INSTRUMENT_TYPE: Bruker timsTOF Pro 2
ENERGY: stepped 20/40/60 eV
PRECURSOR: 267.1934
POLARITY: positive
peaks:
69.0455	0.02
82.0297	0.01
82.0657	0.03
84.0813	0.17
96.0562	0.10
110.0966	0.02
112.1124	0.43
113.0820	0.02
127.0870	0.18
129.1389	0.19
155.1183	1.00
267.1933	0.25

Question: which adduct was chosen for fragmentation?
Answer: [M+H]+
Question: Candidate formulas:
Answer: C14H25F3O (+1.4 ppm), C9H23FN6O2 (-2.0 ppm), C12H22N6O (+2.3 ppm), C11H27ClN4O (-4.6 ppm), C14H28F2S (-7.0 ppm); 9 CHNOPSFCl formulas within 10 ppm
Question: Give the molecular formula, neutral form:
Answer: C12H22N6O
Question: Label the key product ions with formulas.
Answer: 155.1183 C8H15N2O+, 129.1389 C7H17N2+, 127.0870 C6H11N2O+, 112.1124 C7H14N+, 84.0813 C5H10N+
Question: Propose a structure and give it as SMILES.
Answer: CCN1CCCC1CNC(=O)NCc1ncn(C)n1
